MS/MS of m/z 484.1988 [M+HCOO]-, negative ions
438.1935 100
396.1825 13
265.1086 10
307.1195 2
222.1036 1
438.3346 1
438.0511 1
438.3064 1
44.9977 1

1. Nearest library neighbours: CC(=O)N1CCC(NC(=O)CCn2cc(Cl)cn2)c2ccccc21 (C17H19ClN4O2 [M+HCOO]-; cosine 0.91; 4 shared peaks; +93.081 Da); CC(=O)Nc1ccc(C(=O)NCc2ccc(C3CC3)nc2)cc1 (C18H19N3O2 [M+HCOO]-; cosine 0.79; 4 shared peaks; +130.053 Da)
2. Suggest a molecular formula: C26H25N5O2
3. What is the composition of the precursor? C27H26N5O4-
4. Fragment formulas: 438.1935 C26H24N5O2-, 396.1825 C24H22N5O-, 265.1086 C15H13N4O-
5. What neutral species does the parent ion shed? CH2O2 (formic acid from the adduct) to 438.1935
6. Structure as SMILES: CC(=O)N1CCC(NC(=O)c2cc(-c3ccccc3)nc3c2c(C)nn3C)c2ccccc21
7. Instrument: Orbitrap ID-X
8. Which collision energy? NCE 20
